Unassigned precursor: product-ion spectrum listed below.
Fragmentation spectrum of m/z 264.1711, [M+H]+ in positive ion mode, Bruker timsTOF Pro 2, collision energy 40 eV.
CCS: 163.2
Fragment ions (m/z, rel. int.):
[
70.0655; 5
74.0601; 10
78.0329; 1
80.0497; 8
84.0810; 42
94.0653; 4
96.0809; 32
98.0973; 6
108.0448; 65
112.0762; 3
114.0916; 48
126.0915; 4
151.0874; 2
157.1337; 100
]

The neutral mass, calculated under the [M+H]+ assumption, is 264.1711 - 1.0073 = 263.1638 Da.
Mass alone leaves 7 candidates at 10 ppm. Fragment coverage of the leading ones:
C14H21N3O2 +1.7 ppm, 98%
C11H22FN3O3 -2.6 ppm, 74%
C12H26NO3P -4.6 ppm, 44%
C9H22ClN7 +4.9 ppm, 45%
C7H18FN9O +7.6 ppm, 48%
The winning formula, C14H21N3O2, shows a +1.7 ppm deviation and RDBE 6.
Observed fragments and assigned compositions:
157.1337 C8H17N2O+, loss of C6H5NO
114.0916 C6H12NO+, loss of C8H10N2O
108.0448 C6H6NO+, loss of C8H16N2O
98.0973 C6H12N+, loss of C8H10N2O2
96.0809 C6H10N+, loss of C8H12N2O2
84.0810 C5H10N+, loss of C9H12N2O2; tetrahydropyridinium (piperidine type)
80.0497 C5H6N+, loss of C9H16N2O2
It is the C14H21N3O2 compound drawn as Cc1cc[nH]c1C(=O)N1CCOC2CCN(C)CC21.
